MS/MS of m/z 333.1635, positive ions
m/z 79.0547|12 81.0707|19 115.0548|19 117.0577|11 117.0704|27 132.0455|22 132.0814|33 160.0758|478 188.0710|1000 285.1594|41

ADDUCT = [M+H]+
FORMULA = C18H24N2O2S
PRECURSOR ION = C18H25N2O2S+
FRAGMENTS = 285.1594 C17H21N2O2+, 188.0710 C11H10NO2+, 160.0758 C10H10NO+, 132.0814 C9H10N+
NEUTRAL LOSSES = CH4S (methanethiol) to 285.1594
SMILES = O=C(c1cccc(N2CCCC2=O)c1)N1CCCCC(SC)C1
NAME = 1-{3-[3-(methylsulfanyl)azepane-1-carbonyl]phenyl}pyrrolidin-2-one
INSTRUMENT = Bruker timsTOF Pro 2
COLLISION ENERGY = 40 eV
CCS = 179.1
